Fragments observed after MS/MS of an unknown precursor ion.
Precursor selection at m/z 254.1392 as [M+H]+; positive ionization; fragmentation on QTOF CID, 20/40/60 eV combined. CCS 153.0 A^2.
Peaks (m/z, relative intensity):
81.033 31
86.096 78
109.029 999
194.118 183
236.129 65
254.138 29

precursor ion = C13H20NO4+
fragments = 194.118 C11H16NO2+; 109.029 C6H5O2+; 86.096 C5H12N+
formula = C13H19NO4
rdbe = 5
smiles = Cc1ccoc1C(=O)N(CCC(=O)O)CC(C)C
name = 3-[1-(3-methylfuran-2-yl)-N-(2-methylpropyl)formamido]propanoic acid
